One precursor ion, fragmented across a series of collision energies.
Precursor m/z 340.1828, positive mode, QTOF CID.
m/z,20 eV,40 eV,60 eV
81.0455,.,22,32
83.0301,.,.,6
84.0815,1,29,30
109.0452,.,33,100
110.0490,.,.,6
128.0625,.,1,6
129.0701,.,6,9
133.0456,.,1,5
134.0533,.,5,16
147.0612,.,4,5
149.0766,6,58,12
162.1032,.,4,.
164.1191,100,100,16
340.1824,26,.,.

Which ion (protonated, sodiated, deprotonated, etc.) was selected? [M+H]+. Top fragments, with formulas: 149.0766 C10H10F+, 134.0533 C9H7F+, 109.0452 C7H6F+, 84.0815 C5H10N+. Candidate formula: C20H22FN3O. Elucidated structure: O=C(C1CC(c2ccc(F)cc2)C1)N1CCCCC1c1ncccn1.
